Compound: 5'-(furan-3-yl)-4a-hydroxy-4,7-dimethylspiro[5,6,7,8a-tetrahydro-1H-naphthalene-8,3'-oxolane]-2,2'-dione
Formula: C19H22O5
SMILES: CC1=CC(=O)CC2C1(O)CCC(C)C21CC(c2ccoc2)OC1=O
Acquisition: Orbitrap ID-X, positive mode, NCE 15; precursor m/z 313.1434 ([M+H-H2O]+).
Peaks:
# M/Z I(rel) ion
1 121.065 9 C8H9O+
2 179.071 21 C10H11O3+
3 199.112 17 C14H15O+
4 217.123 100 C14H17O2+
5 245.118 16 C15H17O3+
6 267.138 31 C18H19O2+
7 295.135 10
8 313.144 31 C19H21O4+
